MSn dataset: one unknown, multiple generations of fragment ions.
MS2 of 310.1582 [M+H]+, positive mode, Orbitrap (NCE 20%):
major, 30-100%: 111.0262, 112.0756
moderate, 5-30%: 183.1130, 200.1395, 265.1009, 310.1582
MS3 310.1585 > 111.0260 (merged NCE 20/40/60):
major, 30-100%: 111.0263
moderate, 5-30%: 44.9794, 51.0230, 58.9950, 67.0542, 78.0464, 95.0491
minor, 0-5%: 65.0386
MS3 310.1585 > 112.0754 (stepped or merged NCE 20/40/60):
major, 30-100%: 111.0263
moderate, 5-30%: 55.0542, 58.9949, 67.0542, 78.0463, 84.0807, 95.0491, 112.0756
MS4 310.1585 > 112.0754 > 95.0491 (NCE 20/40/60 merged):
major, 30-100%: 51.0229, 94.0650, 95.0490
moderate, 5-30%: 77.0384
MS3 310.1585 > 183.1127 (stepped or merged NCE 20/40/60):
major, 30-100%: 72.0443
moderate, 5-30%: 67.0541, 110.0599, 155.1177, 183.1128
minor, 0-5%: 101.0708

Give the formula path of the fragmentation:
C15H24N3O2S+ -(C9H17N3O2)-> C6H7S+
C15H24N3O2S+ -(C9H14N2OS)-> C6H10NO+ -(H3N)-> C6H7O+
C15H24N3O2S+ -(C6H9NS)-> C9H15N2O2+
What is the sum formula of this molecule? C15H23N3O2S
Annotated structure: C1CN(C(=O)N(C)C)CCC1C(=O)NCc1ccc(C)s1
